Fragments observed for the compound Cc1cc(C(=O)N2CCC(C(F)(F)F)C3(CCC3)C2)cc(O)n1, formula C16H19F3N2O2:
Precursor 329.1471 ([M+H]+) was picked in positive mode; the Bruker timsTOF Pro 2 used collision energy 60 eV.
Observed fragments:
<mass>110.060 92.050 109.050 164.069 301.117 90.034 135.056 129.051 108.045 120.045 138.055 127.036</mass>
<height>100 75 66 49 32 19 18 17 16 15 14 12</height>
CCS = 178.2
